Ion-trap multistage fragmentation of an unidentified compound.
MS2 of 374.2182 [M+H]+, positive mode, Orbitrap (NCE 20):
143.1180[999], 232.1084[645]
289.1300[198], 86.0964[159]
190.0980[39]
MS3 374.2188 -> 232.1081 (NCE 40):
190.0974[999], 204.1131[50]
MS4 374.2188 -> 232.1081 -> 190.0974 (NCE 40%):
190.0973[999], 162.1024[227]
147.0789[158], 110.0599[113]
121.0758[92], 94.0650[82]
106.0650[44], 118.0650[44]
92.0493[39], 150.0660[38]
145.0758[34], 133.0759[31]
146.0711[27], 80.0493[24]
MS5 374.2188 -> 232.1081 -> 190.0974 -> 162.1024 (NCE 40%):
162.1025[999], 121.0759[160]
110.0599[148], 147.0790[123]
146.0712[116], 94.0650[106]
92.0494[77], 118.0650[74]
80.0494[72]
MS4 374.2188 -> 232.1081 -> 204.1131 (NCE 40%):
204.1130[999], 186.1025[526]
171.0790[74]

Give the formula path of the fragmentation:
C19H28N5O3+ -(C7H14N2O)-> C12H14N3O2+ -(C2H2O)-> C10H12N3O+ -(CO)-> C9H12N3+
C19H28N5O3+ -(C7H14N2O)-> C12H14N3O2+ -(CO)-> C11H14N3O+
Q: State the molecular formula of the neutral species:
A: C19H27N5O3
Q: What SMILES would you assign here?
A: Cc1nn(C)c2[nH]c(=O)c(CCC(=O)NCC(=O)N3CCCCC3)c(C)c12
